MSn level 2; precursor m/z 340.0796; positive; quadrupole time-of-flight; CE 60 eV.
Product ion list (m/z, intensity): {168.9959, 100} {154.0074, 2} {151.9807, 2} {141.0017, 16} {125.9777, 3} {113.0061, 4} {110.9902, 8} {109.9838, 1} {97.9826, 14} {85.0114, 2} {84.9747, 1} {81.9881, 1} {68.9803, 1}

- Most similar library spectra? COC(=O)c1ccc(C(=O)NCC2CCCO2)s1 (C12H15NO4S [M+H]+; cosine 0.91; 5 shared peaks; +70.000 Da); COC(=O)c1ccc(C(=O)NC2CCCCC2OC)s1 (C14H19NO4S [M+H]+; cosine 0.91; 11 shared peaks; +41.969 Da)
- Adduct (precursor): [M+H]+
- Monoisotopic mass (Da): 339.0711
- What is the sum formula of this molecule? C14H17N3O3S2
- Main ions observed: 168.9959 C7H5O3S+, 141.0017 C6H5O2S+, 97.9826 C2N3S+
- Rings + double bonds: 8
- Write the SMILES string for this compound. CCC(CC)c1nnc(NC(=O)c2ccc(C(=O)OC)s2)s1
